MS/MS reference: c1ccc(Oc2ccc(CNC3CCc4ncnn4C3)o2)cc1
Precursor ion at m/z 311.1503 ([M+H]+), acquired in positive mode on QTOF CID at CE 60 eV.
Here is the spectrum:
173.0606 11.6
145.0663 12.0
131.0496 9.8
127.0553 15.2
122.0725 2.9
117.0704 18.3
115.0552 28.3
103.0548 2.9
96.0560 3.8
91.0545 14.3
79.0182 9.7
77.0390 100.0
Ion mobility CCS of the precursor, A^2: 163.8
